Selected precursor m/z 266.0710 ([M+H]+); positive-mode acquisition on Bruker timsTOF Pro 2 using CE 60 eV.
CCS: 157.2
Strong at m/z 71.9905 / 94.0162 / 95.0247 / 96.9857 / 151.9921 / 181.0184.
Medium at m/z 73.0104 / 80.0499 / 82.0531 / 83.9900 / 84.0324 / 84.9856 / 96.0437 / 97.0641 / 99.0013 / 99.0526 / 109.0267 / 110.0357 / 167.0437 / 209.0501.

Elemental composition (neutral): C10H11N5O2S
What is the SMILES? CC1CN(c2nnc(-c3ccon3)s2)CC(=O)N1
